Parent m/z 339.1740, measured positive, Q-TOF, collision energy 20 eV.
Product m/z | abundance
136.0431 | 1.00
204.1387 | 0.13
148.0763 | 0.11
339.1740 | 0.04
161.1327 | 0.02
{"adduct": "[M+H]+", "neutral_mass": "338.1664", "formula": "C17H26N2O3S", "fragments": "204.1387 C13H18NO+, 148.0763 C9H10NO+, 136.0431 C4H10NO2S+", "smiles": "CC(C)(C)c1ccc(CCNC(=O)N2CCS(=O)(=O)CC2)cc1"}
